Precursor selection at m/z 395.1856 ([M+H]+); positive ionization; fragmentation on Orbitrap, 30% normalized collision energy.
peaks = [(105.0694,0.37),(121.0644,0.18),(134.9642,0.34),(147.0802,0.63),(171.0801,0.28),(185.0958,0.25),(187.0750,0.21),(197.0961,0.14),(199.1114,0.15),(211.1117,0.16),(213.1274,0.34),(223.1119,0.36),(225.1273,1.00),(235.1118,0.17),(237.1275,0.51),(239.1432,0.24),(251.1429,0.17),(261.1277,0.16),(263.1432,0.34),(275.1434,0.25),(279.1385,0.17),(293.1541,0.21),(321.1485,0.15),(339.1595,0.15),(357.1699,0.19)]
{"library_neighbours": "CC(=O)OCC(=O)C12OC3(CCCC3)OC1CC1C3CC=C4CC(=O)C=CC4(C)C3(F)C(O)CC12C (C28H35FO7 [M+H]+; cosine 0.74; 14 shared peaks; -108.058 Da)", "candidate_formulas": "C21H27FO6 (-2.1 ppm), C25H22N4O (-2.6 ppm), C19H27ClN4O3 (+2.9 ppm), C18H27N4O4P (+3.4 ppm), C12H21F3N10O2 (-4.5 ppm); 49 CHNOPSFCl formulas within 5 ppm", "formula": "C21H27FO6", "fragments": "237.1275 C17H17O+, 225.1273 C16H17O+, 223.1119 C16H15O+, 147.0802 C10H11O+, 105.0694 C8H9+", "smiles": "CC12C=CC(=O)C=C1CCC1C3CC(O)C(O)(C(=O)CO)C3(C)CC(O)C12F", "name": "triamcinolone"}
